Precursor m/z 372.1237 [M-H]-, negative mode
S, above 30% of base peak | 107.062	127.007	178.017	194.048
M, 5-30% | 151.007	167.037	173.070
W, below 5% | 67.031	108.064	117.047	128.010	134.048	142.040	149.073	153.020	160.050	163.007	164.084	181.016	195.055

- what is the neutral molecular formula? C18H20ClN5O2
- Can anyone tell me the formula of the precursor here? C18H19ClN5O2-
- Substructure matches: amide, pyridine, imidazole, pyrazole, aryl chloride
- Structure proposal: CC1Cc2c(C(=O)N(C)Cc3cnc4ccc(Cl)cn34)n[nH]c2C(C)O1
- Which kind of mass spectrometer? Bruker timsTOF Pro 2
- Energy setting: 60 eV
- Collision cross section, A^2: 189.1
